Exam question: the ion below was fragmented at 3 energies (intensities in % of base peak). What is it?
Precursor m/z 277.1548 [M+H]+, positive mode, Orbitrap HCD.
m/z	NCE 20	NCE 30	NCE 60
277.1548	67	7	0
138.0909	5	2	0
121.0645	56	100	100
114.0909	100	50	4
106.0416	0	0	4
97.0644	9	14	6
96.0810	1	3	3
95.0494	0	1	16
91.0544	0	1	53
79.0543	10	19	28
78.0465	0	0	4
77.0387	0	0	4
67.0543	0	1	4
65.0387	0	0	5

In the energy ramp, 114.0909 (C6H12NO+) starts as the base peak and 121.0645 (C8H9O+) ends as it.
Annotate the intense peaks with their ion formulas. 121.0645 C8H9O+, 114.0909 C6H12NO+, 97.0644 C6H9O+, 95.0494 C6H7O+, 91.0544 C7H7+, 79.0543 C6H7+. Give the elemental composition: C15H20N2O3. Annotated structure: COc1cccc(CNC(=O)NC2CC3CCC2O3)c1.
